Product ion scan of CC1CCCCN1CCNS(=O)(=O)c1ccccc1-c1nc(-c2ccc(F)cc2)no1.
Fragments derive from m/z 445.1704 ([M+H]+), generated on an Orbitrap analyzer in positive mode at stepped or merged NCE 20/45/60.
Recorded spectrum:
445.1701 = 100;
309.1268 = 17;
303.0239 = 5;
239.0488 = 3;
210.0220 = 50;
184.0063 = 3;
183.0107 = 2;
168.9952 = 4;
146.0597 = 4;
135.0349 = 13;
126.1273 = 33;
112.1118 = 4;
83.0852 = 3;
58.0648 = 8;
55.0540 = 13;
44.0493 = 2
